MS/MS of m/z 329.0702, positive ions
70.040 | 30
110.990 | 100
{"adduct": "[M+H]+", "neutral_mass": "328.0630", "candidate_formulas": "C15H12N4O3S (-0.3 ppm), C23H8N2O (-2.3 ppm), C10H13ClN8OS (+2.3 ppm); 47 CHNOPSFCl formulas within 5 ppm", "formula": "C15H12N4O3S", "smiles": "COc1cc(C=Nn2cnnc2)ccc1OC(=O)c1cccs1", "instrument": "Orbitrap ID-X", "collision_energy": "NCE 60"}
